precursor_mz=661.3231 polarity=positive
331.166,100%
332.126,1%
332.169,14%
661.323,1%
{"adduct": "[2M+H]+", "neutral_mass": "330.1580", "formula": "C18H22N2O4", "instrument": "Bruker timsTOF Pro 2", "collision_energy": "20 eV", "ccs": "243.0"}
